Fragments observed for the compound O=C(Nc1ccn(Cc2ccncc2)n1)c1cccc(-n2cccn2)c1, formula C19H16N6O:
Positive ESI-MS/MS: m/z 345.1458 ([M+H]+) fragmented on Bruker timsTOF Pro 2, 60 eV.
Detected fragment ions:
over 30% at m/z 143.061, 116.050, 142.053.
5 to 30% at m/z 117.047, 92.050, 89.039, 171.056, 93.058.
